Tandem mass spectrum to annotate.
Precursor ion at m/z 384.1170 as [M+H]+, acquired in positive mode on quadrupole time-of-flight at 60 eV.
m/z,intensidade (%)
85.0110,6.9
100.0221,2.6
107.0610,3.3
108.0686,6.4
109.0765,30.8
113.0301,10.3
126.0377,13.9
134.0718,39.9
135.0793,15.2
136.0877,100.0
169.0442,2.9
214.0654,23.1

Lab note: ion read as [M+H]+, so M = 384.1170 - 1.0073 = 383.1097 Da.
formula_candidates=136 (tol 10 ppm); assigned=C15H21N5O3S2; error=+3.0 ppm; rdbe=8
Sub-formulas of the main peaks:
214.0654 C8H12N3O2S+, loss of C7H10N2OS
136.0877 C7H10N3+, loss of C8H12N2O3S2
134.0718 C7H8N3+, loss of C8H14N2O3S2
126.0377 C6H8NS+, loss of C9H14N4O3S
109.0765 C6H9N2+, loss of C9H13N3O3S2
So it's Cc1ncc(CCNC(=O)C2c3cnn(C)c3CCN2S(C)(=O)=O)s1, which fits C15H21N5O3S2.
